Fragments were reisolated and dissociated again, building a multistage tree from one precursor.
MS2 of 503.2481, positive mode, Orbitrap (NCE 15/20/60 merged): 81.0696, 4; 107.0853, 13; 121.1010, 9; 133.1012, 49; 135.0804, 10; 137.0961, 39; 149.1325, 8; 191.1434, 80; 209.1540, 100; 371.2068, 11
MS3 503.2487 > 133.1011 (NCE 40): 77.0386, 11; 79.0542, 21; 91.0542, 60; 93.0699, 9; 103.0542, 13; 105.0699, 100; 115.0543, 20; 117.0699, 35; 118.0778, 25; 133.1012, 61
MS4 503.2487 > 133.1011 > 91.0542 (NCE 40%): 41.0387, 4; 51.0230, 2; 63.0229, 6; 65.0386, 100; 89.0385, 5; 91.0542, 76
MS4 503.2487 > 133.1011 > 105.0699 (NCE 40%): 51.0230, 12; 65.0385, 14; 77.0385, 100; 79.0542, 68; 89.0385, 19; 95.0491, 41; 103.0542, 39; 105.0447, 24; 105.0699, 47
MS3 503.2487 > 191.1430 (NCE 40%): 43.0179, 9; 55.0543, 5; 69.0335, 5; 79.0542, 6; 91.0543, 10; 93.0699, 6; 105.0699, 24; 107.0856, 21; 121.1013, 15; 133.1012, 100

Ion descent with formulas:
C24H39O11+ -(C14H26O11)-> C10H13+ -(C3H6)-> C7H7+
C24H39O11+ -(C14H26O11)-> C10H13+ -(C2H4)-> C8H9+
C24H39O11+ -(C11H20O10)-> C13H19O+
Adduct: [M+H]+
Formula: C24H38O11
Class: Fatty Acyls / Fatty acyl glycosides
Smiles: CC1=CC(=O)CC(C)(C)C1C=CC(C)OC1OC(COC2OCC(O)C(O)C2O)C(O)C(O)C1O
Name: Eriojaposide A
Main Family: Rosaceae
